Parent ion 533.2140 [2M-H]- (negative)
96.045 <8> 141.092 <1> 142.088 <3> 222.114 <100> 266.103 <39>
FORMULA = C13H17NO5
RDBE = 6
SMILES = C1OCCCC1(C)C(=O)NCc1ccc(C(=O)O)o1
INSTRUMENT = Bruker timsTOF Pro 2
COLLISION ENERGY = 40 eV
CCS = 226.6
